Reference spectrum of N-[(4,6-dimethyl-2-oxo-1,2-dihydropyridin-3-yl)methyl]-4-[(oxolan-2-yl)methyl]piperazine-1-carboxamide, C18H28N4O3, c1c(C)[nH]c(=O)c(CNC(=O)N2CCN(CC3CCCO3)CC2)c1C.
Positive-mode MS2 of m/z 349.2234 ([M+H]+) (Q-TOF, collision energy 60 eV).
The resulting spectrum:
strong (>30%): 136.076
medium (5-30%): 108.082 93.058 171.150
weak (<5%): 85.066 87.093 107.074 92.051 106.066 99.092 91.055
